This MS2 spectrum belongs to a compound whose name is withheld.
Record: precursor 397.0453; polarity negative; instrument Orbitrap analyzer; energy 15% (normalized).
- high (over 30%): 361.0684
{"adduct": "[M+Cl]-", "formula": "C17H18N2O3S2", "smiles": "COc1ccc(CCNc2nc3c(S(C)(=O)=O)cccc3s2)cc1", "name": "4-methanesulfonyl-N-[2-(4-methoxyphenyl)ethyl]-1,3-benzothiazol-2-amine"}
